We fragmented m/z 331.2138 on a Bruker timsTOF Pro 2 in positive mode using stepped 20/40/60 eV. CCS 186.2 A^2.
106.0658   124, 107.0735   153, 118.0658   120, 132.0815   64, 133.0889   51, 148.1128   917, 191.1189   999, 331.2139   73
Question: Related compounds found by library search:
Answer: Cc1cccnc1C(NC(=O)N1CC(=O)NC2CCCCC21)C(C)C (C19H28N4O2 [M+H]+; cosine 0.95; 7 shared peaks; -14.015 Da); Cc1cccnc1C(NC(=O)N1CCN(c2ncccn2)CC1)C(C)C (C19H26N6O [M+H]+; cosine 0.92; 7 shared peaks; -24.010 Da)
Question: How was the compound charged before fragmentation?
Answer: [M+H]+
Question: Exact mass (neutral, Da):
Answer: 330.2056
Question: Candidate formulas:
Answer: C13H29F3N4S (+0.1 ppm), C15H27FN4O3 (-0.6 ppm), C11H26N10S (+0.8 ppm), C16H31N2O3P (-2.1 ppm), C18H26N4O2 (+2.9 ppm); 19 CHNOPSFCl formulas within 10 ppm
Question: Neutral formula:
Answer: C18H26N4O2
Question: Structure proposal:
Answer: Cc1cccnc1C(NC(=O)N1CC(=O)N(CC2CC2)C1)C(C)C
